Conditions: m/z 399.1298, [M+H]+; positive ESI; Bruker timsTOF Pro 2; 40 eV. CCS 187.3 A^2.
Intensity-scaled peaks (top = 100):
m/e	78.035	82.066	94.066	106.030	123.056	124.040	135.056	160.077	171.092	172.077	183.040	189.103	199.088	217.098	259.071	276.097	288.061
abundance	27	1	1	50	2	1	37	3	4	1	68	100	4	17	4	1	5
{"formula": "C20H19FN4O2S", "groups": "amide, benzene ring, pyridine, piperidine, thiazole, aryl fluoride", "smiles": "Cc1c(F)ccc2sc(NC(=O)C3CCN(C(=O)c4ccccn4)CC3)nc12"}
